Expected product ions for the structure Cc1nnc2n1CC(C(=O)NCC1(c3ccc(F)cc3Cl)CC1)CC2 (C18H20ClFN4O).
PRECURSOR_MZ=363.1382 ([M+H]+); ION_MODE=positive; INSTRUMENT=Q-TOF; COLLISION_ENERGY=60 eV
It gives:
m/z 110.0718|18 = C5H8N3+,120.0374|26 = C8H5F+,127.0548|17 = C10H7+,128.0618|13,133.0454|28 = C9H6F+,135.0000|10 = C8H4Cl+,136.0875|56 = C7H10N3+,143.0064|100 = C7H5ClF+,146.0532|21 = C10H7F+,147.0610|80 = C10H8F+,148.0687|91 = C10H9F+,155.0064|66 = C8H5ClF+
